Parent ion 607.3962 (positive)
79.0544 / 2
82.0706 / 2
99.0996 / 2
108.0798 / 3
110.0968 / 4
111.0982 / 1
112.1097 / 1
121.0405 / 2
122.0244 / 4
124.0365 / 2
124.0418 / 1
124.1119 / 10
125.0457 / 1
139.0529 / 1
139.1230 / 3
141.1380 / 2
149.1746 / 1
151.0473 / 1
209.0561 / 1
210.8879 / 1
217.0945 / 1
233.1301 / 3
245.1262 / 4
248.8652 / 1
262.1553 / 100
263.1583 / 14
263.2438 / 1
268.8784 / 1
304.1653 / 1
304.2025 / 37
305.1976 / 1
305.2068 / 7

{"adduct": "[2M+H]+", "neutral_mass": "303.1947", "formula": "C17H25N3O2", "fragments": "304.2025 C17H26N3O2+; 262.1553 C14H20N3O2+; 139.1230 C8H15N2+; 124.1119 C8H14N+; 122.0244 C6H4NO2+; 110.0968 C7H12N+", "rdbe": "7", "groups": "amide; secondary amine; pyridine; piperidine; pyrrolidine", "smiles": "c1ncc(C(=O)N2CCC3(CCCNC3)C2)cc1OC(C)C", "instrument": "Bruker timsTOF Pro 2", "collision_energy": "60 eV", "ccs": "290.2"}
